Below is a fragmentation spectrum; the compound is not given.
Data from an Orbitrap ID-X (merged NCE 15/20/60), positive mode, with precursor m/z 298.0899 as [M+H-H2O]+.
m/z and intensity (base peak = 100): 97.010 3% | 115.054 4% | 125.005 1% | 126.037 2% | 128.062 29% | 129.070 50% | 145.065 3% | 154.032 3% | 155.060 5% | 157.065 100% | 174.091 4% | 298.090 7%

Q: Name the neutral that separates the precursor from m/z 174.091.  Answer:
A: C6H4OS
Q: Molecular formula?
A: C17H17NO3S
Q: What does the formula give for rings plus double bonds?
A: 10
Q: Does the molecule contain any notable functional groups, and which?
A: amide, alcohol, benzene ring, furan, thiophene
Q: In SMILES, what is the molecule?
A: O=C(Cc1cccs1)NCCC(O)c1cc2ccccc2o1
